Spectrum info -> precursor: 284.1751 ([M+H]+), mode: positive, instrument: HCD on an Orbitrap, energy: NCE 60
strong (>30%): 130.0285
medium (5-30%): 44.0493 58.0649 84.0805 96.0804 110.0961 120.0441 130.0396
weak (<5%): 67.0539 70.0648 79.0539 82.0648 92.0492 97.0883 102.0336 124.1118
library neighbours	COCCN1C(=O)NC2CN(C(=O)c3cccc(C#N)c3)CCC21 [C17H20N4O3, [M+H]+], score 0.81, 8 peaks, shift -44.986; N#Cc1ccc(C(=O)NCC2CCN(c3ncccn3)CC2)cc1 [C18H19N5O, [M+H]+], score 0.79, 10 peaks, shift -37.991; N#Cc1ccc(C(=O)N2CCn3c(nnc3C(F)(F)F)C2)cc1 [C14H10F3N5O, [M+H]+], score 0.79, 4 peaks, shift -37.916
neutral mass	283.1685
formula	C17H21N3O
fragments	130.0285 C8H4NO+; 120.0441 C7H6NO+; 58.0649 C3H8N+
smiles	CN1CCCC2CN(C(=O)c3cccc(C#N)c3)CCC21
